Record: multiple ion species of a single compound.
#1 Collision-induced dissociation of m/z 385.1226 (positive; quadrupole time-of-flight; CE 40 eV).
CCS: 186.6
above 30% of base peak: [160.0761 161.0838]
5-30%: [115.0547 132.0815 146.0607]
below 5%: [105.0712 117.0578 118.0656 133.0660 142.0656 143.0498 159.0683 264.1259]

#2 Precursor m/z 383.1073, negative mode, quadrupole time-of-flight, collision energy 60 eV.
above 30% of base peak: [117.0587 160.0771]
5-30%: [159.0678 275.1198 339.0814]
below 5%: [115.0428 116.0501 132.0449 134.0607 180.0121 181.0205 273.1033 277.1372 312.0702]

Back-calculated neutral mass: 384.1153 from 385.1226 as [M+H]+; 384.1146 from 383.1073 as [M-H]-.
- MolecularFormula: C20H20N2O4S
- What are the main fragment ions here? from the [M-H]- precursor, 339.0814 C18H15N2O3S-; 181.0205 C8H7NO2S-; 160.0771 C10H10NO-; 117.0587 C8H7N-; 115.0428 C8H5N-
- Resolved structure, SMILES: CC(=O)N1CCc2ccc(S(=O)(=O)Nc3ccc4oc(C)c(C)c4c3)cc21
